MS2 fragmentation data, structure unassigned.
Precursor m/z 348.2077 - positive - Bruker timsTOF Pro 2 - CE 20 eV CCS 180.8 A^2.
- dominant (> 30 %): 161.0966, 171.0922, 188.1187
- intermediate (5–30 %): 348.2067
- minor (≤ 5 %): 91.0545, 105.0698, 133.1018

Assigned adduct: [M+H]+. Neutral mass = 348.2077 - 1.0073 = 347.2004 Da.
Mass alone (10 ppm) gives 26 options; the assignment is C22H25N3O, error +1.9 ppm, RDBE 12.
MS2 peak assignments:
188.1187 C11H14N3+, loss of C11H12O
171.0922 C11H11N2+, loss of C11H15NO
161.0966 C11H13O+, loss of C11H13N3
The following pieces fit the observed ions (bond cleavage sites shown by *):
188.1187 *NCc1nccn1Cc1ccccc1
171.0922 *Cc1nccn1Cc1ccccc1
161.0966 *C1CCCOc2cc(C)ccc21
The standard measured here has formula C22H25N3O and structure Cc1ccc2c(c1)OCCCC2NCc1nccn1Cc1ccccc1.
